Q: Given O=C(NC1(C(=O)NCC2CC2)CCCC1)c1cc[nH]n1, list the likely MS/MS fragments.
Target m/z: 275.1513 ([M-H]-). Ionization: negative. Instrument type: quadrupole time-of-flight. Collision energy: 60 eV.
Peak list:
181.1338; 82 C10H17N2O- | 178.0753; 24 C9H10N2O2- | 174.0538; 26 | 164.1081; 155 C10H14NO- | 160.0863; 21 C9H10N3- | 128.0713; 294 | 110.0615; 67 C6H8NO- | 110.0357; 44 C4H4N3O- | 108.0449; 53 C6H6NO- | 92.0257; 1000 C4H2N3- | 80.0501; 58 C5H6N- | 67.0307; 109 C3H3N2-
Collision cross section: 168.3
